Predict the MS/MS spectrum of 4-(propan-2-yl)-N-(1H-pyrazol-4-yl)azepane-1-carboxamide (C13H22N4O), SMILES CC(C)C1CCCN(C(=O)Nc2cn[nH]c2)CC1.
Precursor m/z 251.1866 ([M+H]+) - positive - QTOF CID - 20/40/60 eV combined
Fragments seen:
69.070 6 C5H9+
81.070 2 C6H9+
82.040 2 C3H4N3+
83.085 6 C6H11+
84.081 5 C5H10N+
98.060 2 C5H8NO+
98.097 3 C6H12N+
110.035 7 C4H4N3O+
112.076 5 C6H10NO+
112.112 4 C7H14N+
123.117 2 C9H15+
126.091 7 C7H12NO+
126.128 4 C8H16N+
142.159 37 C9H20N+
151.112 3 C10H15O+
168.139 30 C10H18NO+
251.187 100 C13H23N4O+
Collision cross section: 163.5
